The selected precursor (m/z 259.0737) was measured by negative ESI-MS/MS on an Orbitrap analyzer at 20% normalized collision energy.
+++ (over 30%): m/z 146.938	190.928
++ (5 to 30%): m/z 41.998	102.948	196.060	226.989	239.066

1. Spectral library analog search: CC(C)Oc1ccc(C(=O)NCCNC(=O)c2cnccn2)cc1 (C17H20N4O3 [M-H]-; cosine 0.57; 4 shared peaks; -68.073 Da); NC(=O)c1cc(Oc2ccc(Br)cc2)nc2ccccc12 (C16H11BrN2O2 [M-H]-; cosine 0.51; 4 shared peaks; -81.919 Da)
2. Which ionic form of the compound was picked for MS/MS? [M-H]-
3. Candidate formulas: C10H13FN2O5 (+0.5 ppm), C9H19F2O2PS (-0.6 ppm), C8H15F3N2O2S (+1.3 ppm), C11H9FN6O (-4.7 ppm); 15 CHNOPSFCl formulas within 5 ppm
4. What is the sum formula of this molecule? C10H13FN2O5
